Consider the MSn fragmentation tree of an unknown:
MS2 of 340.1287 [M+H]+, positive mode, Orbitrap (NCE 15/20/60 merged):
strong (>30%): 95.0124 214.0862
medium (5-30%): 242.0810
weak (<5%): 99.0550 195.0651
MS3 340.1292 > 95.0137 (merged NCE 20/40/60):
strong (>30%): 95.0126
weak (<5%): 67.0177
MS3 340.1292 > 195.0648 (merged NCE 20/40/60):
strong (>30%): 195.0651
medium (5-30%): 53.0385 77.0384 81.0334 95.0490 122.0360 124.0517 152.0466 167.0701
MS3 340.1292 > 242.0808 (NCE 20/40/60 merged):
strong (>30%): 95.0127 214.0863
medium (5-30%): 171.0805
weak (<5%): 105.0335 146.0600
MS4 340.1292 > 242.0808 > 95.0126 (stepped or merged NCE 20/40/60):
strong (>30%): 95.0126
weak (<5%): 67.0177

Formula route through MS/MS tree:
C18H18N3O4+ -(C13H15N3O2)-> C5H3O2+
C18H18N3O4+ -(C4H6N2O)-> C14H12NO3+ -(C9H9NO)-> C5H3O2+
Formula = C18H17N3O4
Smiles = Cc1cc(NC(=O)C(Cc2ccccc2)NC(=O)c2ccco2)no1
